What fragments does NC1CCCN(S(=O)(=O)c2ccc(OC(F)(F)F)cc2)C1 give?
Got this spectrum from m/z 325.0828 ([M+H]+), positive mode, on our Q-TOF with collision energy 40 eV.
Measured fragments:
{"mz_values": [189.027,224.983,161.021,95.029,308.057,177.017,254.011,179.033,123.036,133.027,75.023], "intensity_values": [100,99,81,40,8,7,6,5,4,3,2], "ann": ["","C7H4F3O3S+","C7H4F3O+","","C12H13F3NO3S+","","C8H7F3NO3S+","","","C6H4F3+","C6H3+"]}
Ion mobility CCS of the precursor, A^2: 172.3
